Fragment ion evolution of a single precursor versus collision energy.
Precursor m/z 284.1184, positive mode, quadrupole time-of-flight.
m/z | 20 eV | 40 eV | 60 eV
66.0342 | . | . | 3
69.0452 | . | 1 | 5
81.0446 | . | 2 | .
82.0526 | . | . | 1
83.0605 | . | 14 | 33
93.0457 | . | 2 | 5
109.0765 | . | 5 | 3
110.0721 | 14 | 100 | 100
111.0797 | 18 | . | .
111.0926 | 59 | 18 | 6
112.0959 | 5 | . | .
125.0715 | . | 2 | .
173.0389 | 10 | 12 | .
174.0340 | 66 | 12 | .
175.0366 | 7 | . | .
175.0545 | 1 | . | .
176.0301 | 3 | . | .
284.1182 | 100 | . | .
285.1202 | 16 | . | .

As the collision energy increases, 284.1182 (C11H18N5O2S+) gives way to 110.0721 (C5H8N3+) as the dominant ion.
Which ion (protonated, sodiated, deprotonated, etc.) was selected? [M+H]+. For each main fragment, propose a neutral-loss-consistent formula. 174.0340 C5H8N3O2S+, 173.0389 C6H9N2O2S+, 111.0926 C6H11N2+, 110.0721 C5H8N3+, 83.0605 C4H7N2+. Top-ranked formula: C11H17N5O2S. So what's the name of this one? N-(1,3-dimethyl-1H-pyrazol-5-yl)-1,3,5-trimethyl-1H-pyrazole-4-sulfonamide. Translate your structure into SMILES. Cc1cc(NS(=O)(=O)c2c(C)nn(C)c2C)n(C)n1.
